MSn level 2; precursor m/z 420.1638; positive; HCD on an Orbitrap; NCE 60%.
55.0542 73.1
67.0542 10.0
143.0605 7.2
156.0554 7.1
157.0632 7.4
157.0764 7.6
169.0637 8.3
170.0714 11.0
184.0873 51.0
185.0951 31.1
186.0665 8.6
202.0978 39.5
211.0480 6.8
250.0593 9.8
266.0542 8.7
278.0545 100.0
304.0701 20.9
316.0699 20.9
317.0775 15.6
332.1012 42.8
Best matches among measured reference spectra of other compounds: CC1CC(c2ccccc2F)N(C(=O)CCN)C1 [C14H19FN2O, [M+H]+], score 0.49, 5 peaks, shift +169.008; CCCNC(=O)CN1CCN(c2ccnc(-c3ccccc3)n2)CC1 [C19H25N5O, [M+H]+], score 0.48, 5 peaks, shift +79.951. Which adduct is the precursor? [M+H]+. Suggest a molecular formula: C20H20F3N5O2. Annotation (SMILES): CC(NCc1nc2ccc(Oc3cc(F)c(F)c(F)c3)nc2n1C1CCC1)C(N)=O.
